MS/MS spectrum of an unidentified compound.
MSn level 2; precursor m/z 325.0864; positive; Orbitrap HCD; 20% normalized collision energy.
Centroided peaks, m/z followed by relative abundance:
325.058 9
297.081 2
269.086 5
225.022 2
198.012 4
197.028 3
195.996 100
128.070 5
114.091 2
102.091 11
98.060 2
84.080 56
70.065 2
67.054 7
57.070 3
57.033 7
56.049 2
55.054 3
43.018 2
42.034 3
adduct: [M+H]+
formula: C14H14ClFN4O2
smiles: CCC1(O)CN(C(=O)c2cn(-c3cccc(Cl)c3F)nn2)C1
